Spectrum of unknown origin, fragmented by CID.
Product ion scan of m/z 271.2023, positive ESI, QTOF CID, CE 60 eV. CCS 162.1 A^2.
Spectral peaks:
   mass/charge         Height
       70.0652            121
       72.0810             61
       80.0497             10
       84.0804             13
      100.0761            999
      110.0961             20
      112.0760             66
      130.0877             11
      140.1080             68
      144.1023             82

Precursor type [M+H]+; M(neutral) = 271.2023 - 1.0073 = 270.1950 Da.
10 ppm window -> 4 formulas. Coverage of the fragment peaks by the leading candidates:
C14H26N2O3 +2.5 ppm, 97%
C12H23FN6 -6.7 ppm, 13%
C14H26F4 -7.6 ppm, 0%
C7H23FN8O2 +8.2 ppm, 4%
Evidence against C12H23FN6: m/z 144.1023 is matched only by C7H14NO2+ from C14H26N2O3.
Fragment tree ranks C14H26N2O3 first (+2.5 ppm, RDBE 3).
Annotated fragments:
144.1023 C7H14NO2+, loss of C7H13NO
140.1080 C8H14NO+, loss of C6H13NO2
112.0760 C6H10NO+, loss of C8H17NO2
100.0761 C5H10NO+, loss of C9H17NO2; methylene-morpholinium
72.0810 C4H10N+, loss of C10H17NO3
70.0652 C4H8N+, loss of C10H19NO3
For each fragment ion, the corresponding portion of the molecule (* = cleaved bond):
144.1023 *CC(O)CN1CCOCC1
140.1080 *CN1CCOC2(CCC2)C1
112.0760 *C(*)CN1CCOCC1
100.0761 *CN1CCOCC1
Taken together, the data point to OC(CN1CCOCC1)CN1CCOC2(CCC2)C1 (C14H26N2O3).
